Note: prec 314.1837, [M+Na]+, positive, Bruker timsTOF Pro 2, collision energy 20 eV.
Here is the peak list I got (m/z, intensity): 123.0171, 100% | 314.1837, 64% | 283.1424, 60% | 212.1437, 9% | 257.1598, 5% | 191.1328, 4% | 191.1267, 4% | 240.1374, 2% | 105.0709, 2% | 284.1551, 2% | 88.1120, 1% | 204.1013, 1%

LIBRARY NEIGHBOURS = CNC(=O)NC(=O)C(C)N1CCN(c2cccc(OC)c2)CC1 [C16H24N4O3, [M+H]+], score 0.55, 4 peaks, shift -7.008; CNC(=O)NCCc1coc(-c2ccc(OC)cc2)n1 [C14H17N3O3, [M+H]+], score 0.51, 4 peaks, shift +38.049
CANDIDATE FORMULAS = C16H25N3O2 (-0.7 ppm), C13H26FN3O3 (-4.6 ppm), C9H22FN9O (+4.6 ppm); 9 CHNOPSFCl formulas within 10 ppm
FORMULA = C16H25N3O2
RDBE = 6
NAME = 3-methyl-1-{2-[(2-methyl-2-phenylpentan-3-yl)amino]acetyl}urea
SMILES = CCC(NCC(=O)NC(=O)NC)C(C)(C)c1ccccc1
